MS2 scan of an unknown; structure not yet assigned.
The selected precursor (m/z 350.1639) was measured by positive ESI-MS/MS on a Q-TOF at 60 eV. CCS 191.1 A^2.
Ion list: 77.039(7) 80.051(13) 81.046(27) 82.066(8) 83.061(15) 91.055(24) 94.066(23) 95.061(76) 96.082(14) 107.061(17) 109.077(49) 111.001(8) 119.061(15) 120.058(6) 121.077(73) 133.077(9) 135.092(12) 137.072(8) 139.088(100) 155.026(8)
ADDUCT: [M+H]+
FORMULA: C18H24ClN3O2
SMILES: OCCn1nccc1C1CCN(CCOc2ccc(Cl)cc2)CC1
NAME: 2-(5-{1-[2-(4-chlorophenoxy)ethyl]piperidin-4-yl}-1H-pyrazol-1-yl)ethan-1-ol
